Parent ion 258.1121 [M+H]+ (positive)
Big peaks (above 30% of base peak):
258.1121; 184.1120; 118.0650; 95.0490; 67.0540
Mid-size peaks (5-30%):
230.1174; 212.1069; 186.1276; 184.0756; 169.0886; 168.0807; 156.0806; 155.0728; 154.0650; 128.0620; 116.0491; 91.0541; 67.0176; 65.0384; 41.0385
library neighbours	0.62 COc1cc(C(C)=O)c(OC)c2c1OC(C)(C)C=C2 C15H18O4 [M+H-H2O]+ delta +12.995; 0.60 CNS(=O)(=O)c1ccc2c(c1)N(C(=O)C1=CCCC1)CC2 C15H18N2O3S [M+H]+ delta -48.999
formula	C15H15NO3
fragments	184.1120 C13H14N+; 118.0650 C8H8N+; 95.0490 C6H7O+
smiles	O=C(O)C1CN(C(=O)C2CC23CC3)c2ccccc21
name	1-{spiro[2.2]pentane-1-carbonyl}-2,3-dihydro-1H-indole-3-carboxylic acid
instrument	Orbitrap ID-X, MSn scans merged into one pseudo-MS2
collision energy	NCE 20/30/40/60 merged
